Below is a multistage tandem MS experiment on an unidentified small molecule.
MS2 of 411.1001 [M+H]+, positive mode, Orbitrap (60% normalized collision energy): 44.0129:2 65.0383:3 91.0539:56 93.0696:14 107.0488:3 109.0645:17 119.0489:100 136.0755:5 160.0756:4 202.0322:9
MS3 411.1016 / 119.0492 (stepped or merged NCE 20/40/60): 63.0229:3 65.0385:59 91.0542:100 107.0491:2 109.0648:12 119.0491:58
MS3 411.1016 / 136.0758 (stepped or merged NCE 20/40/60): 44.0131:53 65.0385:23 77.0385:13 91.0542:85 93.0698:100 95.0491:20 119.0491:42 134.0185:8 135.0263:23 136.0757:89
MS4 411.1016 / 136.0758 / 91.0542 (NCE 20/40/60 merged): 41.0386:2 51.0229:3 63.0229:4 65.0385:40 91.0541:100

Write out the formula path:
C21H19N2O5S+, minus C13H12N2O4S gives C8H7O+
C21H19N2O5S+, minus C13H9NO4S gives C8H10NO+, minus CH3NO gives C7H7+
Formula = C21H18N2O5S
Smiles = COc1ccc(-c2ccc(C(=O)O)o2)c(NC(=S)NC(=O)c2ccccc2C)c1
